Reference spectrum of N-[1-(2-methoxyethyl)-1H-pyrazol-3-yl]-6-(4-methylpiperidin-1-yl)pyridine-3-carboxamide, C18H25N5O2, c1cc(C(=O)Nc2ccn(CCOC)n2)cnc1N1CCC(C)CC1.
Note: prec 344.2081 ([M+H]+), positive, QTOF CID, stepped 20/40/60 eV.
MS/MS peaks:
78.034(5) C5H4N+ | 98.097(9) C6H12N+ | 107.061(10) C6H7N2+ | 175.124(10) C11H15N2+ | 177.139(44) C11H17N2+ | 203.119(64) C12H15N2O+ | 326.198(13) C18H24N5O+ | 344.209(100) C18H26N5O2+
Collision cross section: 183.3
